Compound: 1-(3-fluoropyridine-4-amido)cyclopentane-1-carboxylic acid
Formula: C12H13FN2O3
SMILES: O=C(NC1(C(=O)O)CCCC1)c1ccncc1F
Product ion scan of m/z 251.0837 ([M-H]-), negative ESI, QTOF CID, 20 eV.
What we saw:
strong (>30%): 96.0255 187.0877 251.0835
medium (5-30%): 207.0938
weak (<5%): 76.0190 158.0487 203.0832 231.0774
